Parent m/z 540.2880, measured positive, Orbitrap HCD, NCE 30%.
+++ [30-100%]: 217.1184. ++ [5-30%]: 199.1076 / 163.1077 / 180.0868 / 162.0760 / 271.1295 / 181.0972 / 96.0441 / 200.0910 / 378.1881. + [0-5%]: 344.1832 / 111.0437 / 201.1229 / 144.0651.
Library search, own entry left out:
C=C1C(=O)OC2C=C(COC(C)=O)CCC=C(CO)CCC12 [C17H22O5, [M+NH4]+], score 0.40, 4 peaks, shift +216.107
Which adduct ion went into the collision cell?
[M+H]+
What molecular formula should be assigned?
C21H41N5O11
Annotate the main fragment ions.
271.1295 C12H19N2O5+; 217.1184 C9H17N2O4+; 199.1076 C9H15N2O3+; 181.0972 C9H13N2O2+; 180.0868 C6H14NO5+; 163.1077 C6H15N2O3+; 162.0760 C6H12NO4+; 96.0441 C5H6NO+
Biosynthetic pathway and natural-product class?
Carbohydrates / Polyols
Substructures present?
alcohol, primary amine, secondary amine
Q: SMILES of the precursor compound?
CNC1C(OC2OC(CO)C(N)C(O)C2O)OC2CC(N)C(OC3C(N)CC(N)C(O)C3O)OC2C1O
Common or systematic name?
apramycin
Taxonomic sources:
Streptoalloteichus hindustanus
